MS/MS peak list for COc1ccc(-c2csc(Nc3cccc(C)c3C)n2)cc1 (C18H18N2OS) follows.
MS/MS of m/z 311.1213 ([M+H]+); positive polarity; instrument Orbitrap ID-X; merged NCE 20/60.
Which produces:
**STRONG** 311.1214
**MEDIUM** 121.0647; 150.0133; 164.0290; 165.0369; 235.1231; 296.0981
**WEAK** 132.0568; 144.0807; 149.0055; 180.0478; 268.1029
